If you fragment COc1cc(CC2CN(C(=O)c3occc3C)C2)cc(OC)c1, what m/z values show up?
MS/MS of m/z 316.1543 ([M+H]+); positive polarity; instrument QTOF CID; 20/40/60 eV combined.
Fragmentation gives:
109.029 100 C6H5O2+
191.108 42 C12H15O2+
189.092 11 C12H13O2+
161.061 9 C10H9O2+
176.084 8 C11H12O2+
316.156 8 C18H22NO4+
160.089 7 C11H12O+
145.066 6 C10H9O+
